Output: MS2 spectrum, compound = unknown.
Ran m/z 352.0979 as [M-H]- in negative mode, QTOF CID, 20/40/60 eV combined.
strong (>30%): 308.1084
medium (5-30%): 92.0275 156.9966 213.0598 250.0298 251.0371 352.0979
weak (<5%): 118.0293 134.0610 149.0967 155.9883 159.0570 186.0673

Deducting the [M-H]- adduct from the precursor gives 352.0979 + 1.0073 = 353.1052 Da.
Entry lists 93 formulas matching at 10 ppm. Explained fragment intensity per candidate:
C14H17FN5O3P -0.4 ppm, 93%
C15H17ClFN5O2 -0.9 ppm, 93%
C15H19N3O5S +1.8 ppm, 100%
C16H21ClN3O2P -2.3 ppm, 93%
C17H16N5O2P +2.9 ppm, 93%
The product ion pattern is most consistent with C15H19N3O5S (mass error +1.8 ppm, RDBE 8).
Proposed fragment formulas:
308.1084 C14H18N3O3S-, loss of carbon dioxide (CO2)
250.0298 C10H8N3O3S-, loss of C5H10O2
213.0598 C10H13O3S-, loss of C5H5N3O2
156.9966 C6H5O3S-, loss of C9H13N3O2
155.9883 C4H2N3O2S-, loss of C11H16O3
Explained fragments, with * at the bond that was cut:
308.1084 *c1c(NS(=O)(=O)c2cccc(OC(C)CC)c2)cnn1C
250.0298 *Oc1cccc(S(=O)(=O)Nc2cnn(C)c2*)c1
213.0598 *S(=O)(=O)c1cccc(OC(C)CC)c1
156.9966 *Oc1cccc(S(*)(=O)=O)c1
The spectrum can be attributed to 4-[3-(butan-2-yloxy)benzenesulfonamido]-1-methyl-1H-pyrazole-5-carboxylic acid, C15H19N3O5S, CCC(C)Oc1cccc(S(=O)(=O)Nc2cnn(C)c2C(=O)O)c1.
